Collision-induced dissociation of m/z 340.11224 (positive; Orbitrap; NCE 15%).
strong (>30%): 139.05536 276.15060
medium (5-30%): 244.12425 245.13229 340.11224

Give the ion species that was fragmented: [M+H]+. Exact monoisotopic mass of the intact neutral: 339.1053. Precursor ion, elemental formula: C15H19FN3O3S+. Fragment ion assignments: 139.05536 C8H8FO+. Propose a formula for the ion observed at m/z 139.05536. C8H8FO+. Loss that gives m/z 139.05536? C7H11N3O2S. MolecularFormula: C15H18FN3O3S. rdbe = 8. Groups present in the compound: sulfone, methoxy, benzene ring, aryl fluoride. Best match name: 3-[(3-fluoro-4-methoxyphenyl)methanesulfonyl]-5H,6H,7H,8H,9H-[1,2,4]triazolo[4,3-a]azepine. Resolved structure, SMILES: S(=O)(=O)(Cc1ccc(OC)c(F)c1)c1nnc2n1CCCCC2.
